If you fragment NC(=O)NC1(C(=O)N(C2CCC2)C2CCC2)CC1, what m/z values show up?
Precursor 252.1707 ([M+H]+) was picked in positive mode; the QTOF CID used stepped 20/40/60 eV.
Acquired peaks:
m/z (Th)	relative abundance [%]	label
72.0815	2	C4H10N+
84.0449	6	C4H6NO+
84.0815	3	C5H10N+
99.0559	50	C4H7N2O+
110.0972	2	C7H12N+
120.0817	4	C8H10N+
126.1286	100	C8H16N+
127.0511	46	C5H7N2O2+
137.1082	8	C8H13N2+
138.0927	4	C8H12NO+
155.1187	46	C8H15N2O+
180.1139	5	C9H14N3O+
181.0979	15	C9H13N2O2+
198.1249	5	C9H16N3O2+
209.1655	13	C12H21N2O+
252.1710	10	C13H22N3O2+
Collision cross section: 156.5
